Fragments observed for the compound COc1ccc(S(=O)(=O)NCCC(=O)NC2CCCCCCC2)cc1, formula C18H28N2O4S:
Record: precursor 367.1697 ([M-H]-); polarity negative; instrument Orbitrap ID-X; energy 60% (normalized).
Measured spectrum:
|m/e|rel. int.|Annotation|
|-----|-----|-----|
|41.9981|26.1|CNO-|
|44.9978|5.0||
|58.0294|100.0|C2H4NO-|
|63.9620|8.0|O2S-|
|107.0373|28.0|C6H5NO-|
|168.1389|14.3|C10H18NO-|
|170.9991|28.3|C6H5NO3S-|
|186.0224|31.9|C7H8NO3S-|
